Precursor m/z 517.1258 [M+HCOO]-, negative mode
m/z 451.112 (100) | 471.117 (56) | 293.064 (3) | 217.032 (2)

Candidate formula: C22H16F4N6O2
Which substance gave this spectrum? Fluzoparib
Suggested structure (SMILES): O=C(c1cc(Cc2n[nH]c(=O)c3ccccc23)ccc1F)N1CCn2nc(C(F)(F)F)nc2C1
Which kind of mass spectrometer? Orbitrap ID-X
CE: 20% (normalized)
